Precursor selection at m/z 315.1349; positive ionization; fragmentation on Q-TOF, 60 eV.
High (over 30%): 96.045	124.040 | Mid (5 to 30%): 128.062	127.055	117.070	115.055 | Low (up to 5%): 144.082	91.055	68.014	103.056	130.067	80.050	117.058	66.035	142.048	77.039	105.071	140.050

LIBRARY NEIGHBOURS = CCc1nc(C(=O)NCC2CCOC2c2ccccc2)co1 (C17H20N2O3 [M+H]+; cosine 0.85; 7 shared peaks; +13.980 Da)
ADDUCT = [M+H]+
FORMULA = C17H18N2O4
FRAGMENTS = 144.082 C10H10N+; 128.062 C10H8+; 127.055 C10H7+; 124.040 C6H6NO2+; 117.070 C9H9+; 115.055 C9H7+; 96.045 C5H6NO+
GROUPS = carboxylic acid, amide, benzene ring, pyrrolidine
SMILES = CCc1nc(C(=O)N2CC(C(=O)O)C(c3ccccc3)C2)co1
